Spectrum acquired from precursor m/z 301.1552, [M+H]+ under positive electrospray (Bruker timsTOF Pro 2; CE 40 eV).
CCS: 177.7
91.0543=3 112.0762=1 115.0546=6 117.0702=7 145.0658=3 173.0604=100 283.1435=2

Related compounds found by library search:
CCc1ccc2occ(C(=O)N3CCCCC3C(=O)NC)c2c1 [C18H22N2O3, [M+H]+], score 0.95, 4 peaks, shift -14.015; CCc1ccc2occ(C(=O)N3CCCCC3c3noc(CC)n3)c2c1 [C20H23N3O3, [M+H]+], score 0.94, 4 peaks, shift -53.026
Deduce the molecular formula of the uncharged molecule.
C17H20N2O3
Index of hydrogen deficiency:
9
Annotated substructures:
amide, lactam, benzene ring, furan
SMILES:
Cc1cc2occ(C(=O)NCC3CCCC(=O)N3)c2cc1C
